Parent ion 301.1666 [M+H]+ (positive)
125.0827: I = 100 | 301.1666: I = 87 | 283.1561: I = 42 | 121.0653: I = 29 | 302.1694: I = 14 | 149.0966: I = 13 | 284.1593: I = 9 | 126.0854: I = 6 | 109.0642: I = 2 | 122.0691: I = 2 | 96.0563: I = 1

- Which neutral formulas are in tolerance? C8H22ClFN8O (+1.4 ppm), C16H20N4O2 (+2.3 ppm), C16H28OS2 (+3.9 ppm); 25 CHNOPSFCl formulas within 10 ppm
- MolecularFormula: C16H20N4O2
- What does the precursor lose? H2O (water) to 283.1561
- Elucidated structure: c1(N)ccnc(CNC(=O)C(C)Cc2ccc(OC)cc2)n1
- Instrument: Bruker timsTOF Pro 2
- CE: 20 eV
- CCS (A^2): 167.2
